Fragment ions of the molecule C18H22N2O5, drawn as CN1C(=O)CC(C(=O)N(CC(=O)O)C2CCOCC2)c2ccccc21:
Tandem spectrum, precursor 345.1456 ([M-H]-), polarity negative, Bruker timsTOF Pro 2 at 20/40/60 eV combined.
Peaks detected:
130.0662[5] C9H8N-;146.0607[5] C9H8NO-;158.0610[27] C10H8NO-;158.0822[100] C7H12NO3-;160.0768[6] C10H10NO-;186.0560[3] C11H8NO2-;187.0637[3] C11H9NO2-;217.0984[14] C12H13N2O2-;301.1555[53] C17H21N2O3-;327.1353[4] C18H19N2O4-;345.1459[28] C18H21N2O5-
